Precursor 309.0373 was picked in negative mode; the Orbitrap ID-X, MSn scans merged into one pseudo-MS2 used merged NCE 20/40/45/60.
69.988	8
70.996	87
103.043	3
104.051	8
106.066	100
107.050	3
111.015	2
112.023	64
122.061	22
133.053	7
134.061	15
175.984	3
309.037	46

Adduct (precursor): [M-H]-
Candidate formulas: C13H14N2O3S2 (0.0 ppm), C7H11ClF4N4O3 (-3.2 ppm), C10H12F2N2O5S (+3.5 ppm); 42 CHNOPSFCl formulas within 5 ppm
Composition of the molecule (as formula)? C13H14N2O3S2
Assigned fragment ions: 134.061 C8H8NO-, 122.061 C7H8NO-, 112.023 C5H6NS-, 106.066 C7H8N-, 104.051 C7H6N-
Neutral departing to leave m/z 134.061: C5H5NO2S2
What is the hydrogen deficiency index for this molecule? 8
Functional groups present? aniline nitrogen, sulfonamide, benzene ring, thiazole
Structure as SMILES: Cc1nc(C)c(S(=O)(=O)Nc2ccc3c(c2)COC3)s1
